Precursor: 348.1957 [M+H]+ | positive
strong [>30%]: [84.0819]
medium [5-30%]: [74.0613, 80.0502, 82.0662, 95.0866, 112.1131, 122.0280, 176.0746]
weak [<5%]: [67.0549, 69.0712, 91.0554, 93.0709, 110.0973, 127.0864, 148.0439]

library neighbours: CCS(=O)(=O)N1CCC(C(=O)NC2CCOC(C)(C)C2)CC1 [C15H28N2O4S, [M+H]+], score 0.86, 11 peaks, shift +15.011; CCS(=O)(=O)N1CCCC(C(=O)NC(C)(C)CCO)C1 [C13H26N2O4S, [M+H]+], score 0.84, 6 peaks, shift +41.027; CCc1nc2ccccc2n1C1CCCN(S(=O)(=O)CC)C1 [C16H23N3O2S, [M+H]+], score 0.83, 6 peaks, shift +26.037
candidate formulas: C15H29N3O4S (+1.6 ppm), C12H27F2N3O6 (+4.7 ppm), C13H26FN7OS (-5.6 ppm), C15H29F4NOS (-6.3 ppm); 33 CHNOPSFCl formulas within 10 ppm
formula: C15H29N3O4S
name: 1-(2,2-dimethyloxan-4-yl)-3-[1-(ethanesulfonyl)piperidin-4-yl]urea
smiles: S(=O)(=O)(CC)N1CCC(NC(=O)NC2CCOC(C)(C)C2)CC1
instrument: Bruker timsTOF Pro 2
collision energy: 60 eV
ccs: 177.2
